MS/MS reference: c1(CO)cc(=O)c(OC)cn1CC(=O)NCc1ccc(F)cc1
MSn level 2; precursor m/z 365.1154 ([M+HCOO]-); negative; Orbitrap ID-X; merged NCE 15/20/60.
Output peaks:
96.0449	9
106.0292	8
108.0448	3
109.0163	5
122.0241	10
123.0319	8
124.0397	9
138.0553	20
139.0267	4
154.0502	3
289.0987	18
319.1094	100
